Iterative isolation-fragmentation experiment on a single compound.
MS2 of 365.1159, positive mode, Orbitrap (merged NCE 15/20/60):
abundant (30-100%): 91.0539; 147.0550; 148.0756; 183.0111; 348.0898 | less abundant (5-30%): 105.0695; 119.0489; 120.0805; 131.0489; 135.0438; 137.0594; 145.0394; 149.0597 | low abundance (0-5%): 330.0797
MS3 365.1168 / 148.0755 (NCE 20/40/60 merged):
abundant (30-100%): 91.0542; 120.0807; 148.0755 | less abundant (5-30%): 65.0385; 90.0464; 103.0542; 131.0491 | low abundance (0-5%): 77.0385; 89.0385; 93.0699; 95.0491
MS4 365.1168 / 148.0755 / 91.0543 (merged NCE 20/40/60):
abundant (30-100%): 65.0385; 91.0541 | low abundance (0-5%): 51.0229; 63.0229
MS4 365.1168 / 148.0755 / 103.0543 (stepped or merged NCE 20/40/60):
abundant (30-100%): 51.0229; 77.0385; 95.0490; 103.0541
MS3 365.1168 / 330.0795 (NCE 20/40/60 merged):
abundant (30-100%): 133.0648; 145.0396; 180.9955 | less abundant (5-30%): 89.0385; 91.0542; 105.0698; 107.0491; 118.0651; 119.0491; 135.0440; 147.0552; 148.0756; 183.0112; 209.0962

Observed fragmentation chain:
C17H21N2O5S+, minus C8H11NO4S gives C9H10NO+, minus C2H3NO gives C7H7+
C17H21N2O5S+, minus C8H11NO4S gives C9H10NO+, minus CH3NO gives C8H7+
C17H21N2O5S+, minus H5NO gives C17H16NO4S+
Adduct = [M+NH4]+
Formula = C17H17NO5S
Smiles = O=C(O)c1cccc(CCNS(=O)(=O)c2ccc3c(c2)CCO3)c1
